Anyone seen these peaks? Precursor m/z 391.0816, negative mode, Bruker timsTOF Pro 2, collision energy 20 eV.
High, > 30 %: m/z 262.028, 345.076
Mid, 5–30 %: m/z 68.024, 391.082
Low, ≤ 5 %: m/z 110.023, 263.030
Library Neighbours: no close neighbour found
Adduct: [M+HCOO]-
Neutral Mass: 346.0833
Candidate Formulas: C16H15ClN4O3 (+0.4 ppm), C10H18F3N4O2PS (-1.8 ppm), C14H11FN6O4 (+2.4 ppm), C16H17F3O3S (-4.8 ppm), C25H14S (+5.1 ppm); 108 CHNOPSFCl formulas within 10 ppm
Formula: C16H15ClN4O3
Precursor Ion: C17H16ClN4O5-
Fragments: 345.076 C16H14ClN4O3-, 262.028 C13H9ClNO3-, 68.024 C2H2N3-
Groups: amide; alcohol; benzene ring; pyrrolidine; furan; aryl chloride
Smiles: O=C(c1cc2cc(Cl)ccc2o1)N1CCC(O)(Cn2ccnn2)C1
Name: 1-(5-chloro-1-benzofuran-2-carbonyl)-3-[(1H-1,2,3-triazol-1-yl)methyl]pyrrolidin-3-ol
